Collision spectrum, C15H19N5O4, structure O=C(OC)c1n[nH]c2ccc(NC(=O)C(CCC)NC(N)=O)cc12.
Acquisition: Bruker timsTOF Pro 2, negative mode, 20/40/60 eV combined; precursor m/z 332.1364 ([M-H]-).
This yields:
332.1368|100%
289.1311|26%
190.0625|22%
189.0550|19%
315.1109|3%
131.0494|3%
257.1049|3%
202.0624|3%
158.0363|2%
200.0467|2%
140.0259|2%
229.0994|2%
